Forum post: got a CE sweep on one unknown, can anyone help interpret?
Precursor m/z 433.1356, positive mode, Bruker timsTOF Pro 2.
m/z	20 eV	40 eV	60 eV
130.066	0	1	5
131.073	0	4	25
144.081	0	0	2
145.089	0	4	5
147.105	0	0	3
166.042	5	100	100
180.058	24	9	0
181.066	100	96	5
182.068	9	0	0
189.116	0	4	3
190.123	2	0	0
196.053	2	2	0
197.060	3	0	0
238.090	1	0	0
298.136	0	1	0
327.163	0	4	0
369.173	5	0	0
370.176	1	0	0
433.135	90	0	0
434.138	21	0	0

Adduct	[M+H]+
Fragments	180.058 C10H11ClN+, 166.042 C9H9ClN+, 131.073 C9H9N+
Formula	C22H25ClN2O3S
Smiles	CC(=O)N1CCc2ccc(S(=O)(=O)N3CC(C)(C)c4c(Cl)cccc43)cc2CC1
